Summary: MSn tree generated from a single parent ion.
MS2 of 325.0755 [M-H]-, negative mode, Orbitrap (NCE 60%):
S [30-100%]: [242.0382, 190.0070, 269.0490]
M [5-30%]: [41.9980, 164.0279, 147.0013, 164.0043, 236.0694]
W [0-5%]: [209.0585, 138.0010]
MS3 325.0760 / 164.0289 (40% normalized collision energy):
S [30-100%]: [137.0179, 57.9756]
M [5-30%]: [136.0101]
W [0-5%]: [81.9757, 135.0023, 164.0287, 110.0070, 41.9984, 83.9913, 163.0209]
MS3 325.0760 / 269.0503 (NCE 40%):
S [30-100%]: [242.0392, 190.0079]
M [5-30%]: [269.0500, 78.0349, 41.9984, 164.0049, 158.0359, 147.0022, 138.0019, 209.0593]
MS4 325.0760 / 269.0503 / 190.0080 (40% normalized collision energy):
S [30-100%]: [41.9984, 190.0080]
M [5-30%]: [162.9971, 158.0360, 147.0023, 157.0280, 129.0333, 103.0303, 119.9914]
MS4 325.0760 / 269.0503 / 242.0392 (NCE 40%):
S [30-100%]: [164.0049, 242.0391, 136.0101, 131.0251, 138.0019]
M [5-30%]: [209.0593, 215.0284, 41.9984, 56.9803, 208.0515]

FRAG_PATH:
C16H13N4O2S-, minus C9H7NO2 gives C7H6N3S-
C16H13N4O2S-, minus C3H4O gives C13H9N4OS-, minus C5H5N gives C8H4N3OS-
C16H13N4O2S-, minus C3H4O gives C13H9N4OS-, minus CHN gives C12H8N3OS-
1. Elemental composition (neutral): C16H14N4O2S
2. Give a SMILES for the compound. CCC(=O)Nc1nc2ccc(NC(=O)c3cccnc3)cc2s1
3. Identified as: N-[2-(propionylamino)-1,3-benzothiazol-6-yl]nicotinamide
